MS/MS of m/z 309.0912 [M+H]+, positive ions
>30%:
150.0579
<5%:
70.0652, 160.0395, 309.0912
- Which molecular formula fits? C14H16N2O4S
- Which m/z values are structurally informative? 70.0652 = pyrrolinium (proline/pyrrolidine immonium)
- Proposed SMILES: CS(=O)(=O)C1CCN(C(=O)Cc2noc3ccccc23)C1
- Instrument: Orbitrap ID-X
- CE: 30% (normalized)
